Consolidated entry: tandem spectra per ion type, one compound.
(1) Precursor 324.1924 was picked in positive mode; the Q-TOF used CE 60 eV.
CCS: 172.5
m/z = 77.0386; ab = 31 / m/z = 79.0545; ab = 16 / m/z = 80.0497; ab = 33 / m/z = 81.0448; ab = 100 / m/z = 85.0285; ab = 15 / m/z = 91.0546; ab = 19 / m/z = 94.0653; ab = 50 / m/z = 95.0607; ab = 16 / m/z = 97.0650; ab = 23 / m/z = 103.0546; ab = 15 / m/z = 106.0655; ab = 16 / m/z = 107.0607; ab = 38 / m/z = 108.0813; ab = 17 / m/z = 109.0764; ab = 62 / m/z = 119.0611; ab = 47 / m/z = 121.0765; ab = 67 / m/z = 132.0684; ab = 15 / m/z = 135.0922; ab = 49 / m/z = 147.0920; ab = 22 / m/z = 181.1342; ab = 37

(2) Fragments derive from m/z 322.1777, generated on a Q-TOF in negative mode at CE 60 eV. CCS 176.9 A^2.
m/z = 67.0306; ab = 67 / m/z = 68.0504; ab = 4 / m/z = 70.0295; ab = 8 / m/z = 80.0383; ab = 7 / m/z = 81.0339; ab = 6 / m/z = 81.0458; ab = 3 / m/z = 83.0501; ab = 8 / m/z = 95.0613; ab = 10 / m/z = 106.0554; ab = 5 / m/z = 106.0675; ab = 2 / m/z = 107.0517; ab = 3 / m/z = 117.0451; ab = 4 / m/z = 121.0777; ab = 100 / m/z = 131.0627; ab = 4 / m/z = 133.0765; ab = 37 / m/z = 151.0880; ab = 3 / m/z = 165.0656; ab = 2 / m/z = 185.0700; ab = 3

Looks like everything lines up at 323.1851 from 324.1924 as [M+H]+; 323.1850 from 322.1777 as [M-H]- neutral.
FORMULA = C16H25N3O4
FRAGMENTS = from the [M+H]+ precursor, 135.0922 C8H11N2+, 121.0765 C7H9N2+, 109.0764 C6H9N2+, 94.0653 C6H8N+, 81.0448 C4H5N2+
SMILES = C1(c2ccnn2CC)OCCCC1CNC(=O)C1(CO)COC1
